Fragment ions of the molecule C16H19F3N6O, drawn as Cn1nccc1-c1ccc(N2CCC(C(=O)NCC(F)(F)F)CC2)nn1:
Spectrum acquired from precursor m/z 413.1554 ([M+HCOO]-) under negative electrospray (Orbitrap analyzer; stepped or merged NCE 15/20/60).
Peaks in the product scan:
small (below 5%): m/z 68.995,92.050,131.049,268.120
medium (5-30%): m/z 44.998
large (above 30% of base peak): m/z 174.078,367.150
